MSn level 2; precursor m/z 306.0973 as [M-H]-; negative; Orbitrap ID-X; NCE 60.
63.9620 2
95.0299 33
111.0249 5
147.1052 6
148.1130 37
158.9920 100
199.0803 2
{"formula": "C16H18FNO2S", "precursor_ion": "C16H17FNO2S-", "fragments": "158.9920 C6H4FO2S-, 148.1130 C10H14N-, 95.0299 C6H4F-", "groups": "aniline nitrogen, sulfonamide, benzene ring, aryl fluoride", "smiles": "CCCCc1ccc(NS(=O)(=O)c2ccc(F)cc2)cc1"}
